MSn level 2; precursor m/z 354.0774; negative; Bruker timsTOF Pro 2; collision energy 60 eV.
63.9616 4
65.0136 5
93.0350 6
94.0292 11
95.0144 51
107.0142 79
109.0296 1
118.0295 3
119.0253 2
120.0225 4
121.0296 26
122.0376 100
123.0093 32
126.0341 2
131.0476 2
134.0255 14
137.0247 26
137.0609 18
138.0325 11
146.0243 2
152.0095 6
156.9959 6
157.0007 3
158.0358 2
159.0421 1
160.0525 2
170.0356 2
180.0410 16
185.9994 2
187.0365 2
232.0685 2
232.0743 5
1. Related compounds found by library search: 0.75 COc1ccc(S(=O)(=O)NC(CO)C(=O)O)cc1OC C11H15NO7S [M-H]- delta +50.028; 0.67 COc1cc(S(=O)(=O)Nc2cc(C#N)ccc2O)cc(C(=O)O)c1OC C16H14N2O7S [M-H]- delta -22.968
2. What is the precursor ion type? [M-H]-
3. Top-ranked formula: C14H17N3O6S
4. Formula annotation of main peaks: 137.0609 C8H9O2-; 122.0376 C5H4N3O-; 121.0296 C7H5O2-
5. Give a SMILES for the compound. CCOC(=O)c1cc(NS(=O)(=O)c2ccc(OC)c(OC)c2)[nH]n1
